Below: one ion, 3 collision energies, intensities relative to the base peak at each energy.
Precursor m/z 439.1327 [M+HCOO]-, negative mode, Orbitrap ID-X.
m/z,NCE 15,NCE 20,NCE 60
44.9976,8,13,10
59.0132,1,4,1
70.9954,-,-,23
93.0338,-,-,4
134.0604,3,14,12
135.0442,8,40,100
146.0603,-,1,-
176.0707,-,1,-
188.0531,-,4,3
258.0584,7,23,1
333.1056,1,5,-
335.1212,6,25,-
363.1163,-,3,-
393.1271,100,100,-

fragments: 393.1271 C22H21N2O3S-, 335.1212 C20H19N2OS-, 258.0584 C14H12NO2S-, 134.0604 C8H8NO-
formula: C22H22N2O3S
smiles: CC(=O)c1ccc(OCC(=O)NCc2sc(-c3ccccc3C)nc2C)cc1
